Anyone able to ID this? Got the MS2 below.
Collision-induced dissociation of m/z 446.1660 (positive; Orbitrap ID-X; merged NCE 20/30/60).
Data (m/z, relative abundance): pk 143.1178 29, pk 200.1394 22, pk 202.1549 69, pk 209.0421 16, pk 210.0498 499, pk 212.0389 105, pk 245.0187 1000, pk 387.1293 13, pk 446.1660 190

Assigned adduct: [M+H]+. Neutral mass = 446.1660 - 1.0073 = 445.1587 Da.
Of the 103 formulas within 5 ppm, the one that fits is C23H28ClN3O2S (-0.8 ppm, RDBE 11).
Identify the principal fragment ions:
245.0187 C14H10ClS+, loss of C9H19N3O2
212.0389 C14H9Cl+, loss of C9H20N3O2S
210.0498 C14H10S+, loss of C9H19ClN3O2
202.1549 C9H20N3O2+, loss of C14H9ClS
Portions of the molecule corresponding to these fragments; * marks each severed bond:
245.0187 *C1Cc2cc(Cl)ccc2Sc2ccccc21
210.0498 *c1ccc2c(c1)CC(*)c1ccccc1S2
202.1549 *OCCN1CCN(CCC(N)=O)CC1
Identified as NC(=O)CCN1CCN(CCOC2Cc3cc(Cl)ccc3Sc3ccccc32)CC1 (molecular formula C23H28ClN3O2S).
Closely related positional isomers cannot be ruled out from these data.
